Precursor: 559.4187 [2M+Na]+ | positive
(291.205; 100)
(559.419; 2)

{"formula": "C15H28N2O2", "instrument": "Bruker timsTOF Pro 2", "collision_energy": "20/40/60 eV combined", "ccs": "247.1"}
